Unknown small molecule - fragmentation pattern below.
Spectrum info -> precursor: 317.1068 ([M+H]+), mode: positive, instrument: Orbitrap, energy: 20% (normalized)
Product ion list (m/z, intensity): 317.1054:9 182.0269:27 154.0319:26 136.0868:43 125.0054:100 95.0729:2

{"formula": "C15H16N4O2S", "smiles": "CCn1cccc1-c1noc(CNC(=O)c2sccc2C)n1"}
